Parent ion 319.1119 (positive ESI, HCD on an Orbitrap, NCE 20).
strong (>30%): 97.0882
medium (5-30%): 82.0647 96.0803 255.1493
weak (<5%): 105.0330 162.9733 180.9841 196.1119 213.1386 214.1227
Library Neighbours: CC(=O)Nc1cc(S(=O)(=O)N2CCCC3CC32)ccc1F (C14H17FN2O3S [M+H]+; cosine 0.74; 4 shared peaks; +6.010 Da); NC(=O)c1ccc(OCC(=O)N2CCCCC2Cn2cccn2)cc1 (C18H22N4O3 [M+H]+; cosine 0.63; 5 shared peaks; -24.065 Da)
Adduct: [M+H]+
Formula: C16H18N2O3S
Fragments: 97.0882 C6H11N+; 96.0803 C6H10N+; 82.0647 C5H8N+
Smiles: Cc1nc(S(=O)(=O)N2CCCC3CC32)c(-c2ccccc2)o1
